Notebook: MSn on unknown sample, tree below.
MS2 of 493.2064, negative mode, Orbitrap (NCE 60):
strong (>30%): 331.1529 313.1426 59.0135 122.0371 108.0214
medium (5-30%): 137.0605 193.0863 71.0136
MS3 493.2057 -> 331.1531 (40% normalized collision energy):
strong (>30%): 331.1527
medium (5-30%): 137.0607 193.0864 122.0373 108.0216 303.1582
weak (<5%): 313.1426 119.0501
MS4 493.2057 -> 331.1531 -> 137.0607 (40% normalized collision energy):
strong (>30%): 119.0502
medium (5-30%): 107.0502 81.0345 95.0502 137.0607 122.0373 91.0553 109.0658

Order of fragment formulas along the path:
C25H33O10- -(C6H10O5)-> C19H23O5- -(C11H14O3)-> C8H9O2-
Ionization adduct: [M-H]-
Chemical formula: C25H34O10
SMILES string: OCC1OC(OC(CCCCc2ccc(O)c(O)c2)CCc2ccc(O)c(O)c2)C(O)C(O)C1O
Q: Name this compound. Rubranoside A
